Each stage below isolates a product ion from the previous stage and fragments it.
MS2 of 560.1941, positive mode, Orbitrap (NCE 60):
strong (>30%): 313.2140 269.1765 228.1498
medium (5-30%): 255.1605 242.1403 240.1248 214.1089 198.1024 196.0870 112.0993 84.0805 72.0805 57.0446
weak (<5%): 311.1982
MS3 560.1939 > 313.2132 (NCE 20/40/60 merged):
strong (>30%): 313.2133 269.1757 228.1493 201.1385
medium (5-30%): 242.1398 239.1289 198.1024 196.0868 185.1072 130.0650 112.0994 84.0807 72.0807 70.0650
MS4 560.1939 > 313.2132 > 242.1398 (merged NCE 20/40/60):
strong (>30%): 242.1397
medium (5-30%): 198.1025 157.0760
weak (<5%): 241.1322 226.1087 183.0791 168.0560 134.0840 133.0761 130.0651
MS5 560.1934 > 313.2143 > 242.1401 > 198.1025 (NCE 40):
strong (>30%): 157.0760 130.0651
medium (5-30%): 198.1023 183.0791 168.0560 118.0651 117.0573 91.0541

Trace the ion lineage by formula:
C26H32Cl2N7O3+ -(C9H7Cl2NO3)-> C17H25N6+ -(C4H9N)-> C13H16N5+ -(CH4N2)-> C12H12N3+
Question: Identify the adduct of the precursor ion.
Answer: [M+H]+
Question: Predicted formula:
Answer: C26H31Cl2N7O3
Question: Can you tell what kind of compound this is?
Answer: Diazinanes / Piperazines
Question: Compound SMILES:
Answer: CCN1CCN(c2ccc(Nc3cc(N(C)C(=O)Nc4c(Cl)c(OC)cc(OC)c4Cl)ncn3)cc2)CC1
Question: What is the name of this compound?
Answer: Infigratinib
